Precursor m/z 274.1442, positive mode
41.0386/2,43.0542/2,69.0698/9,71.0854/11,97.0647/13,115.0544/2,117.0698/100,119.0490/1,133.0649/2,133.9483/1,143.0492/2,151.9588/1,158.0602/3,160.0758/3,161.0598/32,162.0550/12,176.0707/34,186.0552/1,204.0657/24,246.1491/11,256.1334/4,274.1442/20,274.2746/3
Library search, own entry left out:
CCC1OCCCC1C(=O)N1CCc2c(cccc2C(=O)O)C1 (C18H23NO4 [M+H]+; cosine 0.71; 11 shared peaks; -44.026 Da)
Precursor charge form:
[M+H]+
So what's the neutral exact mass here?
273.1365
Neutral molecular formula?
C16H19NO3
What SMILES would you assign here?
CCC1(C(=O)N2CCc3c(cccc3C(=O)O)C2)CC1
Name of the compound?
2-(1-ethylcyclopropanecarbonyl)-1,2,3,4-tetrahydroisoquinoline-5-carboxylic acid
Instrument:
Orbitrap ID-X
Which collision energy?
NCE 30%
